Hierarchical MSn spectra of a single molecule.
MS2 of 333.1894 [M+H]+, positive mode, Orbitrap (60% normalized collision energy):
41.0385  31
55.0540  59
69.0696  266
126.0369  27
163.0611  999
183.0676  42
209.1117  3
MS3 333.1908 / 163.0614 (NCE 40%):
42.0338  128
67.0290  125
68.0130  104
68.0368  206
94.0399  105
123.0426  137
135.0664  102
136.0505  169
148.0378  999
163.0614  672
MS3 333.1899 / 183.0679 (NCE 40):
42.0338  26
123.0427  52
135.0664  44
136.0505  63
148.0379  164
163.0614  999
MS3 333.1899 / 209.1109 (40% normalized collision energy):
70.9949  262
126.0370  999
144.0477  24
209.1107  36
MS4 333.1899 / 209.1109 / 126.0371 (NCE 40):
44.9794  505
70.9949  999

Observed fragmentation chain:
C15H24F3N4O+, minus C8H16F2 gives C7H8FN4O+
{"formula": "C15H23F3N4O", "smiles": "CC(C1CCCCC1)N(C)C(=O)Nc1cn(C)nc1C(F)(F)F"}
